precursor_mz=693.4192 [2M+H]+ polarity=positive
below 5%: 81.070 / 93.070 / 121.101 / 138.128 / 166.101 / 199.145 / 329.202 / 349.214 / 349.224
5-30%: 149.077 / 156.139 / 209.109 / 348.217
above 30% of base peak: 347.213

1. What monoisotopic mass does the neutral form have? 346.2057
2. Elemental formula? C20H27FN2O2
3. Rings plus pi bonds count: 8
4. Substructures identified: urea; benzene ring; aryl fluoride
5. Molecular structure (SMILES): CC1(C)CC2(CO1)CC(NC(=O)NC1CC(c3cccc(F)c3)C1)C2
6. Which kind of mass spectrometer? Bruker timsTOF Pro 2
7. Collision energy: stepped 20/40/60 eV
8. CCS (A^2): 285.7
